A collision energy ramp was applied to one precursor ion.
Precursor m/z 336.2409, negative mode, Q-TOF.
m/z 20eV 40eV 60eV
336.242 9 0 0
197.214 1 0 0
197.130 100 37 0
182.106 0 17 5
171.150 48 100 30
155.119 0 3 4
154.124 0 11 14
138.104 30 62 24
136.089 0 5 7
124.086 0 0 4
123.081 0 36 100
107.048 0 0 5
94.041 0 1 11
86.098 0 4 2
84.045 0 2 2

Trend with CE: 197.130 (C10H17N2O2-) dominant early, 123.081 (C8H11O-) dominant late.
Which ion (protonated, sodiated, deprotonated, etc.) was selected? [M-H]-. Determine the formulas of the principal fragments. 197.130 C10H17N2O2-, 171.150 C9H19N2O-, 154.124 C9H16NO-, 138.104 C7H12N3-, 123.081 C8H11O-, 94.041 C4H4N3-. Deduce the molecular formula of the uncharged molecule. C17H31N5O2. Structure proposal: C(CC)c1cc(NC(=O)NC(C)(C)C(=O)NCC(C)(C)C)n(C)n1.
